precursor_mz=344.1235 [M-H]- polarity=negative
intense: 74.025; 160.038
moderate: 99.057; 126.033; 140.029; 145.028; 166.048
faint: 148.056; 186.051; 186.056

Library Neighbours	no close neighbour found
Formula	C15H18F3N3O3
Name	2-(2-{4-[4-(trifluoromethyl)phenyl]piperazin-1-yl}acetamido)acetic acid
Smiles	O=C(O)CNC(=O)CN1CCN(c2ccc(C(F)(F)F)cc2)CC1
Instrument	Bruker timsTOF Pro 2
Collision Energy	60 eV
Ccs	187.1
